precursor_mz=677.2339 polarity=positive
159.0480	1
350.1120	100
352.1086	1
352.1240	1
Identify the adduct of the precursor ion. [2M+Na]+. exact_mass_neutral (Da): 327.1219. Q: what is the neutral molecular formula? C17H17N3O4. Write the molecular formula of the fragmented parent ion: C34H34N6NaO8+. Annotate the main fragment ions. 350.1120 C17H17N3NaO4+. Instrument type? Bruker timsTOF Pro 2. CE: 60 eV. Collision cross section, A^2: 255.3.
